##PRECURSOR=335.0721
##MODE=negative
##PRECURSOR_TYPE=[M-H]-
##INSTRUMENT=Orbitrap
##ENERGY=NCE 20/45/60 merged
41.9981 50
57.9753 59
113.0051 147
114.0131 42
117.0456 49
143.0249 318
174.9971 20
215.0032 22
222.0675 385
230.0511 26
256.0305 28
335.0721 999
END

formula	C16H12N6OS
name	N-[3-(3-methyl[1,2,4]triazolo[3,4-b][1,3,4]thiadiazol-6-yl)phenyl]nicotinamide
smiles	Cc1nnc2sc(-c3cccc(NC(=O)c4cccnc4)c3)nn12
